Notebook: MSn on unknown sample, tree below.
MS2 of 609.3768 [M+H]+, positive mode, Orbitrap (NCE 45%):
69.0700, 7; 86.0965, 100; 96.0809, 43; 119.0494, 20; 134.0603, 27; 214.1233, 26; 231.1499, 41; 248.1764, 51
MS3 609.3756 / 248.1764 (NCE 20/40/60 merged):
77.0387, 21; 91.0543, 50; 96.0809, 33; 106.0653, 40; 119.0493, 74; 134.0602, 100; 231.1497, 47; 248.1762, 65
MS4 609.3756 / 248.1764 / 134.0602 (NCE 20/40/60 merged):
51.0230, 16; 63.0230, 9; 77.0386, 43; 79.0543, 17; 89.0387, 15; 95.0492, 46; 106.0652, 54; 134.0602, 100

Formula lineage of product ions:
C33H49N6O5+, minus C19H27N3O4 gives C14H22N3O+, minus C6H14N2 gives C8H8NO+
{"formula": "C33H48N6O5", "smiles": "CCC(C)C(NC(=O)C(CC1CCCCC1)NC(=O)c1ccno1)C(=O)NCc1cccc(C(=O)N2CCC(CN)CC2)c1"}
